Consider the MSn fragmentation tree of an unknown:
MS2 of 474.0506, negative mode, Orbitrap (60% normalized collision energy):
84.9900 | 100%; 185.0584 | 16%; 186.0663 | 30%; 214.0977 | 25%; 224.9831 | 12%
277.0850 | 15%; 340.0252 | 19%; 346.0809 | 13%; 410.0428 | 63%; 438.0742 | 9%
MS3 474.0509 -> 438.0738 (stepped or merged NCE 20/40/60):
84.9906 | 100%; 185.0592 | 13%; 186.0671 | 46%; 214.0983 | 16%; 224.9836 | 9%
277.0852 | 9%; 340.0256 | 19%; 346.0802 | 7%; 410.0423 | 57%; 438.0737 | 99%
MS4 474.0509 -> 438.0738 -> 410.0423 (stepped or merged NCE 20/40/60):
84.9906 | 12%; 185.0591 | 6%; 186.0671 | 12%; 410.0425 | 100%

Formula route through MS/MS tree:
C19H16ClF3N3O4S- -(ClH)-> C19H15F3N3O4S- -(C2H4)-> C17H11F3N3O4S-
ADDUCT: [M+Cl]-
FORMULA: C19H16F3N3O4S
SMILES: CCOc1ccc(-c2cccc(NS(=O)(=O)c3ccc(OC(F)(F)F)cc3)c2)nn1
